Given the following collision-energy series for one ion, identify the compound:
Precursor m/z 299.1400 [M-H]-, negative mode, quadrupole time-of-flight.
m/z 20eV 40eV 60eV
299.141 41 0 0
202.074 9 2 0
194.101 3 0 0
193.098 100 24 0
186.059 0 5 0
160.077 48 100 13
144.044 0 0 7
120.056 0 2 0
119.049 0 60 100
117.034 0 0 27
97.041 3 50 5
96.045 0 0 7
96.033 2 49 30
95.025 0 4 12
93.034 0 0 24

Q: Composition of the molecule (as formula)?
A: C17H20N2O3
Q: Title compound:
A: 1-[(1S)-1-(1-benzofuran-2-yl)ethyl]-3-[(1S,4R)-4-(hydroxymethyl)cyclopent-2-en-1-yl]urea
Q: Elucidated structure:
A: C1=CC(CO)CC1NC(=O)NC(C)c1cc2ccccc2o1
